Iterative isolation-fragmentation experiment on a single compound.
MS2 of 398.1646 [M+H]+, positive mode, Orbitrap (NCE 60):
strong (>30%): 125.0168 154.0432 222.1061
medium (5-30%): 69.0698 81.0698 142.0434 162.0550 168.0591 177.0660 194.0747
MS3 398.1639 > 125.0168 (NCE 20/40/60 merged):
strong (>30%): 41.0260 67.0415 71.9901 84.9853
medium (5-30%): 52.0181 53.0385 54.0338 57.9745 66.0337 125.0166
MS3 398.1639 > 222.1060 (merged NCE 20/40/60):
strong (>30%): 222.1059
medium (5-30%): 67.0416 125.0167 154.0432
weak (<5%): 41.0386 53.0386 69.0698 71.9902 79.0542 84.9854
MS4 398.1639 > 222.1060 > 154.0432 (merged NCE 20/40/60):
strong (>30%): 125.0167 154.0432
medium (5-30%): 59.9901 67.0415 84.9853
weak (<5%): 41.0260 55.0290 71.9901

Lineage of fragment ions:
C20H24N5O2S+ -(C15H19N3O2)-> C5H5N2S+
C20H24N5O2S+ -(C9H8N2O2)-> C11H16N3S+ -(C5H8)-> C6H8N3S+
FORMULA: C20H23N5O2S
SMILES: COc1ccc2c(=O)n(CC3CCN(c4nnc(C5CC5)s4)CC3)cnc2c1
NAME: 3-{[1-(5-cyclopropyl-1,3,4-thiadiazol-2-yl)piperidin-4-yl]methyl}-7-methoxy-3,4-dihydroquinazolin-4-one
